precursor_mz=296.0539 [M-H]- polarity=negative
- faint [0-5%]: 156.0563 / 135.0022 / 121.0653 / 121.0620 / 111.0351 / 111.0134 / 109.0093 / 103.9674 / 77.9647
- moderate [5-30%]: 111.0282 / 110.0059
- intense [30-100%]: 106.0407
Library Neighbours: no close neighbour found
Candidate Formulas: C10H9F2N7S (+1.2 ppm), C12H15N3O2S2 (+2.0 ppm), C10H12N5O4P (-5.1 ppm); 51 CHNOPSFCl formulas within 10 ppm
Formula: C12H15N3O2S2
Fragments: 111.0282 C6H7S-, 106.0407 C5H4N3-
Groups: sulfonamide; thiophene; pyrimidine
Smiles: CCc1ccc(S(=O)(=O)Nc2nc(C)cc(C)n2)s1
Instrument: Bruker timsTOF Pro 2
Collision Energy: 60 eV
Ccs: 168.9
